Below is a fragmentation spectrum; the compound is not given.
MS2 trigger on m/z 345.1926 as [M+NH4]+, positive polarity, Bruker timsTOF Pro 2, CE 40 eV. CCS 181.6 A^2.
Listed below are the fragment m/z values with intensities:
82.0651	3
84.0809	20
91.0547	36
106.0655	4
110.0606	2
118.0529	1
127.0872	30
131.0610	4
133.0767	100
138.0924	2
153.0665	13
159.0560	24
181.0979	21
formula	C18H21N3O3
smiles	CC(C)C(=O)N1CCCC1C(=O)Nc1ccc(-c2ncco2)cc1
